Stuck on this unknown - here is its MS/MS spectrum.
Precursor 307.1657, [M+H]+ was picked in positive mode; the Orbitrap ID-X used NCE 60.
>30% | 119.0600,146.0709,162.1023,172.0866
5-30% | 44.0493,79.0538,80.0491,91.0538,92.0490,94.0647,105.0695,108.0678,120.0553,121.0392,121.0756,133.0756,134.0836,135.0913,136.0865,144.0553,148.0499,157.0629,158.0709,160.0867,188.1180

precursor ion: C17H19N6+
formula: C17H18N6
rdbe: 12
smiles: N#Cc1ccc(N2CCN(c3ccc(C4CC4)nn3)CC2)nc1
